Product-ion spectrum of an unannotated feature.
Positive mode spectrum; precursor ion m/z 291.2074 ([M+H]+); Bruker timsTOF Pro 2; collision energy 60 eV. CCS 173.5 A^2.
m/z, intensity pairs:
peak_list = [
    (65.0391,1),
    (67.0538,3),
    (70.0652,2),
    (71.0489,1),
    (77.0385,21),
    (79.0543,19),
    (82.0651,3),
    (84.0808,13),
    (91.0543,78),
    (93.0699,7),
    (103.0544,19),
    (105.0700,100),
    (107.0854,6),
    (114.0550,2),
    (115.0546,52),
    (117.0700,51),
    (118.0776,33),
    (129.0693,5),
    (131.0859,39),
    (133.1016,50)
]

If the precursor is [M+H]+, then M = 291.2074 - 1.0073 = 290.2001 Da.
The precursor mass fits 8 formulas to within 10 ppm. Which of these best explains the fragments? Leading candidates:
C10H26N8S 0.0 ppm, 11%
C14H27FN2O3 -1.5 ppm, 5%
C17H26N2O2 +2.4 ppm, 100%
C10H23FN8O +7.7 ppm, 18%
Top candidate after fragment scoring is C17H26N2O2 at +2.4 ppm with RDBE 6.
Fragment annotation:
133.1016 C10H13+, loss of C7H14N2O2
131.0859 C10H11+, loss of C7H16N2O2
118.0776 C9H10+, loss of C8H17N2O2
117.0700 C9H9+, loss of C8H18N2O2
115.0546 C9H7+, loss of C8H20N2O2
105.0700 C8H9+, loss of C9H18N2O2
91.0543 C7H7+, loss of C10H20N2O2; benzyl/tropylium
Fragment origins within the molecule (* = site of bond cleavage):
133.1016 *C(C)c1cc(C)ccc1C
131.0859 *C(C)c1cc(C)ccc1C
105.0700 *c1cc(C)ccc1C
The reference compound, COC1CCN(C(=O)NC(C)c2cc(C)ccc2C)CC1, has the formula C17H26N2O2.
